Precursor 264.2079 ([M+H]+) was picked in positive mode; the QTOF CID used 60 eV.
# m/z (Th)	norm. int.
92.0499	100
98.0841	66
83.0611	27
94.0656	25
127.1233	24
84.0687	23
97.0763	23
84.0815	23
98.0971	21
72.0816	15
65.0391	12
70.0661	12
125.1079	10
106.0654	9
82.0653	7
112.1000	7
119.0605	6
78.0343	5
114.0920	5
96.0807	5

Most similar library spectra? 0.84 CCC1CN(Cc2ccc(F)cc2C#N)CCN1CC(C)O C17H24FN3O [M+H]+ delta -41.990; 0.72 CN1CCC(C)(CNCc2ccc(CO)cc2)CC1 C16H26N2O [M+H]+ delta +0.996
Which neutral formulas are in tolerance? C12H26FN3O2 (-1.1 ppm), C13H30NO2P (-3.0 ppm), C15H25N3O (+3.3 ppm); 6 CHNOPSFCl formulas within 10 ppm
Provide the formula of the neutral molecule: C15H25N3O
Canonical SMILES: CCC1CN(Cc2cccnc2)CCN1CC(C)O
